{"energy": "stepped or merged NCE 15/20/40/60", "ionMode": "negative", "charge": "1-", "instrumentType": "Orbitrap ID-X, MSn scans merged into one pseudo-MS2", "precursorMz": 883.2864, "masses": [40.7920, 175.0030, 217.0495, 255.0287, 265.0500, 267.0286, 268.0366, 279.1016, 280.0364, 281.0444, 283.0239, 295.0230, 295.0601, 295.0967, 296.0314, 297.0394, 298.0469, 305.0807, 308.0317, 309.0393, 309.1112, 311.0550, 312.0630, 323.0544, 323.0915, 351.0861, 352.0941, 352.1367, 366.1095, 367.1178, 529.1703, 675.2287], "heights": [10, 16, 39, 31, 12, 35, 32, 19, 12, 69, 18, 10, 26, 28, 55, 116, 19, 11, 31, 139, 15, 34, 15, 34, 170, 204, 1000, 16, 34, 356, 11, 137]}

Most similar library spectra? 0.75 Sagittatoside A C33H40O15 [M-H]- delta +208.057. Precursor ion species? [M+HCOO]-. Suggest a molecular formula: C39H50O20. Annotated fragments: 675.2287 C33H39O15-; 367.1178 C21H19O6-; 366.1095 C21H18O6-. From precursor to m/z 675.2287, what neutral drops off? C7H12O7. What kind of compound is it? Phenylpropanoids and polyketides > Flavonoids. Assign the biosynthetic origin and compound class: Shikimates and Phenylpropanoids > Flavonoids. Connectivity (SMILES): c1(-c2ccc(OC)cc2)oc2c(CC=C(C)C)c(OC3OC(CO)C(O)C(O)C3O)cc(O)c2c(=O)c1OC1OC(C)C(O)C(OC2OC(CO)C(O)C(O)C2O)C1O. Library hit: Epimedin A1. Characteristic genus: Vancouveria.
